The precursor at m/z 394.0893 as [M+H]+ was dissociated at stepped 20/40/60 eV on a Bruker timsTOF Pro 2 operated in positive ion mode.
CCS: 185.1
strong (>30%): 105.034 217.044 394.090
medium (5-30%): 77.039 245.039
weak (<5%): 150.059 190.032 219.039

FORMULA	C17H19N3O4S2
SMILES	CN(C(=O)Cc1csc(NC(=O)c2ccccc2)n1)C1CCS(=O)(=O)C1
